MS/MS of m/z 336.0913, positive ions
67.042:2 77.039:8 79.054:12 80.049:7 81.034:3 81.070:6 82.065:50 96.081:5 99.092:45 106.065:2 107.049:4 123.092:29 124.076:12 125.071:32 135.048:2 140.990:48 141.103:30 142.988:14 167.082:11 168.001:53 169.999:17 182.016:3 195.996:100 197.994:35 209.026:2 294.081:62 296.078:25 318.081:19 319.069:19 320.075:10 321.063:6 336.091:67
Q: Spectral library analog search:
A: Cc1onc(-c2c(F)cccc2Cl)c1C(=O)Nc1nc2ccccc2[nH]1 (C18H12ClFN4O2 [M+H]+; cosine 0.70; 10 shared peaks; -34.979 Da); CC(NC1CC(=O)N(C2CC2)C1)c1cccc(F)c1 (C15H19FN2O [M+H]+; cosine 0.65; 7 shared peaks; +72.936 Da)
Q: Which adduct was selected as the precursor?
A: [M+H]+
Q: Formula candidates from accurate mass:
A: C8H17Cl2F2N7O (+0.2 ppm), C13H18FNO6S (+0.4 ppm), C16H15ClFN3O2 (+1.0 ppm), C13H16ClF2N3O3 (-2.4 ppm), C12H17NO10 (-3.6 ppm); 76 CHNOPSFCl formulas within 10 ppm
Q: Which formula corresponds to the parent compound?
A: C16H15ClFN3O2
Q: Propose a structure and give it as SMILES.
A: O=C1CC2CCC(CN1)N2C(=O)c1[nH]c2ccc(F)cc2c1Cl
Q: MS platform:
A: Bruker timsTOF Pro 2
Q: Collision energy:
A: 20/40/60 eV combined
Q: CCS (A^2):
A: 172.1
